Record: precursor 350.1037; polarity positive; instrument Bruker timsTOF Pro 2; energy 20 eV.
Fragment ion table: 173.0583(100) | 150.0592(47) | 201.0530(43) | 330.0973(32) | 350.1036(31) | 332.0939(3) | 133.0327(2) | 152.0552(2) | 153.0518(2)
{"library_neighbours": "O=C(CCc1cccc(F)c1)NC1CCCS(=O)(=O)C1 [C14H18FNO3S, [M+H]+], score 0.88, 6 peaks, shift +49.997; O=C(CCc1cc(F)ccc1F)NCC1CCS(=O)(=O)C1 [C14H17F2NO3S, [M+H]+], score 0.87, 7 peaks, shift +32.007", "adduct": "[M+H]+", "candidate_formulas": "C15H18F3NO3S (+1.4 ppm), C10H22ClFN3O5P (-1.5 ppm), C8H15F4N7O2S (+5.8 ppm), C11H20ClF3N3O2P (+8.7 ppm), C9H19Cl2F2N7O (-9.2 ppm); 91 CHNOPSFCl formulas within 10 ppm", "formula": "C15H18F3NO3S", "smiles": "O=C(CCc1cccc(C(F)(F)F)c1)NC1CCS(=O)(=O)CC1"}
